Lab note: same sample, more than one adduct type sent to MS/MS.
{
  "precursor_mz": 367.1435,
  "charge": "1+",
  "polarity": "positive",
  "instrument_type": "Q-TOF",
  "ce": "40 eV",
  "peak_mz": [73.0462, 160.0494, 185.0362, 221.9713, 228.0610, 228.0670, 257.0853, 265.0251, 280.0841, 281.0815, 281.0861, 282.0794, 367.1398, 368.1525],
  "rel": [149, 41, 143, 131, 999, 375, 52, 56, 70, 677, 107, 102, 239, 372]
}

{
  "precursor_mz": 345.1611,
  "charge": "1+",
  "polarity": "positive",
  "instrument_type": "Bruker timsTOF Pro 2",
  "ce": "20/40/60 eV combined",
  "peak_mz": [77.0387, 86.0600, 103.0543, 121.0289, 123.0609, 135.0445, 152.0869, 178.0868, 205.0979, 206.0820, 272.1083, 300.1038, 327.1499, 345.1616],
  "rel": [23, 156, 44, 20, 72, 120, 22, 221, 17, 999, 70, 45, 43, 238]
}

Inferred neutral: 344.1543 from 367.1435 as [M+Na]+, 344.1538 from 345.1611 as [M+H]+
1. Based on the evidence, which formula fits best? C19H21FN2O3
2. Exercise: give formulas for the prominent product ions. from the [M+H]+ precursor, 206.0820 C11H12NO3+; 178.0868 C10H12NO2+; 135.0445 C8H7O2+; 123.0609 C8H8F+; 86.0600 C4H8NO+
3. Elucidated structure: CN(C)C(=O)COc1ccccc1C(=O)NCCc1cccc(F)c1
4. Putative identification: 2-[(dimethylcarbamoyl)methoxy]-N-[2-(3-fluorophenyl)ethyl]benzamide
